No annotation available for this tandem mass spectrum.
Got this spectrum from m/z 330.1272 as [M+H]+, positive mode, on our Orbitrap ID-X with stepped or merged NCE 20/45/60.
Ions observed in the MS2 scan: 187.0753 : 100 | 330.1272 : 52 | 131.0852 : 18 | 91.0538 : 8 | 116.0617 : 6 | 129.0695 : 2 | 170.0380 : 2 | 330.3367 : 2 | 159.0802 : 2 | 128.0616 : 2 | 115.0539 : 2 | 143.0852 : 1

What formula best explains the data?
C17H19N3O2S
Inferred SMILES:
CCCc1nnc(NC(=O)c2oc3cc(C)c(C)cc3c2C)s1
